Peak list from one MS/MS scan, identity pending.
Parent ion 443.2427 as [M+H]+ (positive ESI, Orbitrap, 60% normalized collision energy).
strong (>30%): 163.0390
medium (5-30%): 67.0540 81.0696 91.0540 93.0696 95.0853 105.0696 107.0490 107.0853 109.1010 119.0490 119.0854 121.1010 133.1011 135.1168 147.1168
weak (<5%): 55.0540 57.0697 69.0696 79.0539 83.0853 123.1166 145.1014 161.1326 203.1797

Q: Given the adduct [M+H]+, what is the neutral mass? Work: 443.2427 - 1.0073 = 442.2354 Da.
Candidate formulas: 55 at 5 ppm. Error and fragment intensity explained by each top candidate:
C24H36F2O3S +0.2 ppm, 100%
C26H34O6 -0.3 ppm, 100%
C23H35FO7 -2.8 ppm, 100%
Parsimony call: C26H34O6 (-0.3 ppm, RDBE 10) beats C23H35FO7, which covers the fragments equally but needs more heteroatom kinds.
Working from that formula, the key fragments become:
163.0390 C9H7O3+, loss of C17H28O3
147.1168 C11H15+, loss of C15H20O6
133.1011 C10H13+, loss of C16H22O6
119.0854 C9H11+, loss of C17H24O6
119.0490 C8H7O+, loss of C18H28O5
109.1010 C8H13+, loss of C18H22O6
107.0853 C8H11+, loss of C18H24O6
105.0696 C8H9+, loss of C18H26O6
95.0853 C7H11+, loss of C19H24O6
Result: 3-O-Acetylepisamarcandin | C26H34O6 | CC(=O)OC1CCC2(C)C(COc3ccc4ccc(=O)oc4c3)C(C)(O)CCC2C1(C)C
Biosynthetic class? Shikimates and Phenylpropanoids > Coumarins > Simple coumarins
Which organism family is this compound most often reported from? Apiaceae
